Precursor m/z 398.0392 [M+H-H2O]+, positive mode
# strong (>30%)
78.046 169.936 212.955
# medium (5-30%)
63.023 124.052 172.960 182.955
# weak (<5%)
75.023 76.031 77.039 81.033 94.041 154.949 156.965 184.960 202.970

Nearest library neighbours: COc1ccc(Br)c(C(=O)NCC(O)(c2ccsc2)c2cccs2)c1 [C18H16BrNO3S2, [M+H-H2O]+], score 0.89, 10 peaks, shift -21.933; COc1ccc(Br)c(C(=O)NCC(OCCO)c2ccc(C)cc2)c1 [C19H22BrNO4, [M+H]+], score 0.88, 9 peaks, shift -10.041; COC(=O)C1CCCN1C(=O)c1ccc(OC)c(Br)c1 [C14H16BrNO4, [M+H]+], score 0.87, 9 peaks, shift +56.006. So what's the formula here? C20H18BrNO4. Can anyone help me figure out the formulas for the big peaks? 212.955 C8H6BrO2+; 172.960 C6H6BrO+; 169.936 C6H3BrO+; 78.046 C6H6+; 76.031 C6H4+. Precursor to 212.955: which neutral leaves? C12H11NO. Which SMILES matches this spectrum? COc1ccc(Br)c(C(=O)NCC(O)c2ccc(-c3ccco3)cc2)c1. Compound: 2-bromo-N-{2-[4-(furan-2-yl)phenyl]-2-hydroxyethyl}-5-methoxybenzamide. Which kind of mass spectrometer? Orbitrap ID-X, MSn scans merged into one pseudo-MS2. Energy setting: stepped or merged NCE 20/30/40/60.
